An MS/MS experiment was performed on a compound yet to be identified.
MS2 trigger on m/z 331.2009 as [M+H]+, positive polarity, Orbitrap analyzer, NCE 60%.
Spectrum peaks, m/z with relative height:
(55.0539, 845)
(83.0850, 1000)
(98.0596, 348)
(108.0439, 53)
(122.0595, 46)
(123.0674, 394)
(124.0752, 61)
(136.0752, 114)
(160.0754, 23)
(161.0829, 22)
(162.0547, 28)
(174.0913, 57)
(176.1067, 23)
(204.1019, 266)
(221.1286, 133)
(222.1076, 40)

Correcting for [M+H]+, the parent compound comes out at 331.2009 - 1.0073 = 330.1936 Da.
Of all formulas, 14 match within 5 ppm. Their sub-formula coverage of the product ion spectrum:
C14H27ClN6O +0.4 ppm, 95%
C13H27N6O2P +0.9 ppm, 88%
C19H26N2O3 -2.2 ppm, 99%
C12H23FN8O2 +2.5 ppm, 88%
C12H26N8OS -4.3 ppm, 97%
Rather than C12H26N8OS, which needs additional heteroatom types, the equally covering C19H26N2O3 is selected (-2.2 ppm, RDBE 8).
Peak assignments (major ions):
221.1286 C12H17N2O2+, loss of C7H10O
204.1019 C12H14NO2+, loss of C7H13NO
136.0752 C8H10NO+, loss of C11H17NO2
123.0674 C7H9NO+, loss of C12H18NO2
98.0596 C5H8NO+, loss of C14H19NO2
83.0850 C6H11+, loss of C13H16N2O3
55.0539 C4H7+, loss of C15H20N2O3
Rough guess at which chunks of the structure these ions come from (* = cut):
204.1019 *CC1CC(=O)N(c2ccc(OC)cc2)C1
136.0752 *CN(*)c1ccc(OC)cc1
123.0674 *N(*)c1ccc(OC)cc1
98.0596 *CC1CC(=O)N(*)C1
Record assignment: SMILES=COc1ccc(N2CC(CNC(=O)C3CCCCC3)CC2=O)cc1; formula=C19H26N2O3
